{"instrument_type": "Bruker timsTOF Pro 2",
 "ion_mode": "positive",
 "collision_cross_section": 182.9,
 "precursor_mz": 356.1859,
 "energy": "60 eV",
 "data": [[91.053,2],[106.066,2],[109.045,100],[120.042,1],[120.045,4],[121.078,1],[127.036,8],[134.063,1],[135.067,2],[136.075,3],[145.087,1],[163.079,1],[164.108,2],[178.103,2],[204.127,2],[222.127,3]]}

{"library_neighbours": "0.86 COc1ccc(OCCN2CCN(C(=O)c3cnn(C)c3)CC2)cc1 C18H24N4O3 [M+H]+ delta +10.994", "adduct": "[M+Na]+", "candidate_formulas": "C17H24FN5O (+0.6 ppm), C14H25F2N5O2 (-2.9 ppm), C19H27NO4 (+8.0 ppm); 19 CHNOPSFCl formulas within 10 ppm", "formula": "C17H24FN5O", "precursor_ion": "C17H24FN5NaO+", "fragments": "109.045 C7H6F+", "diagnostic_ions": "109.045 = fluorobenzyl; 91.053 = benzyl/tropylium", "rdbe": "8", "groups": "tertiary amine; benzene ring; aryl fluoride", "smiles": "CC(C)n1nnnc1CN(Cc1cccc(F)c1)CC1CCCO1"}
